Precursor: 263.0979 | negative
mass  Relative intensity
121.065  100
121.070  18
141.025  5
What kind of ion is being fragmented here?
[M-H]-
State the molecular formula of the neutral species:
C12H16N4OS
Which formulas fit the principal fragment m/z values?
141.025 C4H5N4S-; 121.065 C8H9O-
Identify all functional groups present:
thioether; benzene ring
Predicted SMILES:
Cc1cccc(C)c1OCCSc1nnc(N)[nH]1
Instrument:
Bruker timsTOF Pro 2
Energy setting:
40 eV
Collision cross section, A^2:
165.5
